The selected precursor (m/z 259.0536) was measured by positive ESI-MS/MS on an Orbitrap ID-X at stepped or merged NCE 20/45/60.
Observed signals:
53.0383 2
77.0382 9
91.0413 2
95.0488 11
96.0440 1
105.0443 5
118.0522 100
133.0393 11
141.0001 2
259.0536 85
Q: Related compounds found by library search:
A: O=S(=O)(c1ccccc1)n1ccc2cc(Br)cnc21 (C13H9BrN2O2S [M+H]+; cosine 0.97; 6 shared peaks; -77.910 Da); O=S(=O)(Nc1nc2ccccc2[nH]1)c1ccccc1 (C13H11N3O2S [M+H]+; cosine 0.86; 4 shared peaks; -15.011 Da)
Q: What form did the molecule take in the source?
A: [M+H]+
Q: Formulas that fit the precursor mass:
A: C13H10N2O2S (+0.1 ppm), C5H12ClFN6OS (-1.0 ppm), C13H7F5 (-1.8 ppm), C11H12FO4P (+2.3 ppm), C8H13F3N2S2 (-3.5 ppm); 16 CHNOPSFCl formulas within 5 ppm
Q: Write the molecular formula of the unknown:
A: C13H10N2O2S
Q: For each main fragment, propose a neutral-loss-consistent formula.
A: 118.0522 C7H6N2+, 77.0382 C6H5+
Q: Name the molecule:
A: 1-(Phenylsulfonyl)-4-azaindole
Q: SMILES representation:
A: O=S(=O)(c1ccccc1)n1ccc2ncccc21
